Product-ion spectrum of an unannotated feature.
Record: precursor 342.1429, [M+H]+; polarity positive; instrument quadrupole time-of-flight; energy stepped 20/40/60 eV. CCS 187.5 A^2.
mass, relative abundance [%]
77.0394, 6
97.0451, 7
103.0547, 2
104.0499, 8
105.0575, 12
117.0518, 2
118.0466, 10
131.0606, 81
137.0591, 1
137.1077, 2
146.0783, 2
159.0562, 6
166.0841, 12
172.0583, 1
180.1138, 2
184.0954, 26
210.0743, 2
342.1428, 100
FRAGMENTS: 184.0954 C7H13F3NO+; 166.0841 C7H11F3N+; 131.0606 C8H7N2+
FORMULA: C16H18F3N3O2
RDBE: 8
SMILES: O=C(Cc1ccc2[nH]ncc2c1)N1CCC(CO)(C(F)(F)F)CC1
